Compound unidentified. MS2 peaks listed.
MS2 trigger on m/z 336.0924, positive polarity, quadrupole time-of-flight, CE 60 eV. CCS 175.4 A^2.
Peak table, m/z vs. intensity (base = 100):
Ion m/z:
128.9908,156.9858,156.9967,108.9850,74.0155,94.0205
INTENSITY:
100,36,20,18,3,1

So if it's [M+H]+, the molecule itself is 336.0924 - 1.0073 = 335.0851 Da.
How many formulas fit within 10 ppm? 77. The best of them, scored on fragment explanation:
C14H14FN5O2S -0.3 ppm, 100%
C13H16ClF2N3O3 +0.9 ppm, 100%
C15H20Cl2FNO2 -1.2 ppm, 100%
C12H16F2N3O4P +1.4 ppm, 100%
C16H15ClFN3O2 +4.3 ppm, 100%
Fragment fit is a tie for C16H15ClFN3O2 and C14H14FN5O2S. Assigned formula C16H15ClFN3O2 (+4.3 ppm, RDBE 10).
Working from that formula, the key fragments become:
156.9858 C7H3ClFO+, loss of C9H13N3O
128.9908 C6H3ClF+, loss of C10H13N3O2
Here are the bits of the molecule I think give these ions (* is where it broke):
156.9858 *C(=O)c1ccc(Cl)c(F)c1
128.9908 *c1ccc(Cl)c(F)c1
With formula C16H15ClFN3O2, the structure that explains the spectrum is O=C(c1ccc(Cl)c(F)c1)N1CCC(c2nc(C3CC3)no2)C1.
